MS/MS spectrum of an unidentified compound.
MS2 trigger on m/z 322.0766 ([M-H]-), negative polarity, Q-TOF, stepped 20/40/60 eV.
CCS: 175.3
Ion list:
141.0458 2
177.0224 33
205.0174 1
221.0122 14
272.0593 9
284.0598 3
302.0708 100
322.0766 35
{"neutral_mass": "323.0837", "precursor_ion": "C15H14ClFN3O2-", "fragments": "302.0708 C15H13ClN3O2-; 272.0593 C14H11ClN3O-; 177.0224 C9H6ClN2-", "neutral_losses": "FH (hydrogen fluoride) to 302.0708", "formula": "C15H15ClFN3O2", "rdbe": "9", "groups": "amide; alcohol; benzene ring; pyrrolidine; pyrazole; aryl chloride", "smiles": "O=C(c1cc(-c2ccccc2Cl)[nH]n1)N1CC(F)CC1CO"}
